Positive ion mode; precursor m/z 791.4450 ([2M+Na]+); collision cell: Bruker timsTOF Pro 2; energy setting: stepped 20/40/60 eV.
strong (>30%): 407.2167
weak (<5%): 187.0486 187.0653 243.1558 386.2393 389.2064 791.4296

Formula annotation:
C20H28N6O2
Proposed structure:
Cc1nc(C(=O)N(C)Cc2cccc(=O)[nH]2)nc(N2CCC(N(C)C)C2)c1C
